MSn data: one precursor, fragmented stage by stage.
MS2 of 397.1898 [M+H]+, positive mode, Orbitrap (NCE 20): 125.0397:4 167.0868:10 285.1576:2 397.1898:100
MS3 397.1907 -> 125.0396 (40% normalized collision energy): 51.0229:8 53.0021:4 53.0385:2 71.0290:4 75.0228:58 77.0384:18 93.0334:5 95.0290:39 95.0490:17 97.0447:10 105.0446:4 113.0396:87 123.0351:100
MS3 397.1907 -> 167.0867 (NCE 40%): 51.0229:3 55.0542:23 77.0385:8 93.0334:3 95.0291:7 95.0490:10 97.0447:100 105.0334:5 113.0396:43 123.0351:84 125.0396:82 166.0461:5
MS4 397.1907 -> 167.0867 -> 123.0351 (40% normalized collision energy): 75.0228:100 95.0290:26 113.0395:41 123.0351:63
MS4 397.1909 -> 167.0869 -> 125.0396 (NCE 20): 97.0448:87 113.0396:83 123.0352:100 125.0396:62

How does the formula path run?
C21H25F4N2O+ -(C14H19F3N2)-> C7H6FO+
C21H25F4N2O+ -(C11H13F3N2)-> C10H12FO+ -(C3H6)-> C7H6FO+
FORMULA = C21H24F4N2O
SMILES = Fc1ccc(OCCCCN2CCN(c3cccc(C(F)(F)F)c3)CC2)cc1
NAME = 1-[4-(4-fluorophenoxy)butyl]-4-[3-(trifluoromethyl)phenyl]piperazine
